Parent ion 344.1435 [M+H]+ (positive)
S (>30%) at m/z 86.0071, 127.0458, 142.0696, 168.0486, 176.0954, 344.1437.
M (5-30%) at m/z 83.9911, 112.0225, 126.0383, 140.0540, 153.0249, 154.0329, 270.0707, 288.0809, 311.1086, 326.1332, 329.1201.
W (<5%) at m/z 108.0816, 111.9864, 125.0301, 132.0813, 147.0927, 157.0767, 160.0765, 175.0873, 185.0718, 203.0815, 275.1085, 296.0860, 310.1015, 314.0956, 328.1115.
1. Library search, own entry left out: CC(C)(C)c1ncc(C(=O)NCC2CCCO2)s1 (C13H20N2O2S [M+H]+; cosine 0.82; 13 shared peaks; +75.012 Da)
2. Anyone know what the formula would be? C18H21N3O2S
3. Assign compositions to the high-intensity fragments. 142.0696 C7H12NS+; 127.0458 C6H9NS+; 86.0071 C3H4NS+
4. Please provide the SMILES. CC(C)(C)c1ncc(C(=O)Nc2ccc3c(c2)CCCC(=O)N3)s1
5. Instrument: Bruker timsTOF Pro 2
6. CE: 40 eV
7. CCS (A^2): 189.5
